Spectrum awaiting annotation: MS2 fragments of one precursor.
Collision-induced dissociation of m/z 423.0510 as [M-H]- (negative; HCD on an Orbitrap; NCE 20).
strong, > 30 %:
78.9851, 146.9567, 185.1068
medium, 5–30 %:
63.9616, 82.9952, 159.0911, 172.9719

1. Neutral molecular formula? C18H20N2O4S3
2. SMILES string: O=S1(=O)CC(NCCc2c[nH]c3ccccc23)C(S(=O)(=O)c2cccs2)C1
